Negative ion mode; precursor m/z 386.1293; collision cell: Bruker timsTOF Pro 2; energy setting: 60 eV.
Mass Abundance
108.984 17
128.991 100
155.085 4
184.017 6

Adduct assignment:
[M+HCOO]-
Molecular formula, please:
C16H21ClFN3O2
Give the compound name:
N-[2-(4-chloro-3-fluorophenyl)-1-methylpyrrolidin-3-yl]morpholine-4-carboxamide
Assigned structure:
CN1CCC(NC(=O)N2CCOCC2)C1c1ccc(Cl)c(F)c1
